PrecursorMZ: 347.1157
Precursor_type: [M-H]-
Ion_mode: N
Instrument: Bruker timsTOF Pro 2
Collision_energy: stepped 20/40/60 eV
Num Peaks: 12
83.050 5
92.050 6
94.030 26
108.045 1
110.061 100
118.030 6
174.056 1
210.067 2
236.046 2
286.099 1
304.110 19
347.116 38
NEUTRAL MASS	348.1222
NEUTRAL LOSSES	CHNO (isocyanic acid) to 304.110
FORMULA	C19H16N4O3
RDBE	14
GROUPS	nitrile; urea; benzene ring; pyridine; furan
SMILES	CN(Cc1ccco1)C(=O)Nc1ccc(Oc2cccc(C#N)c2)nc1
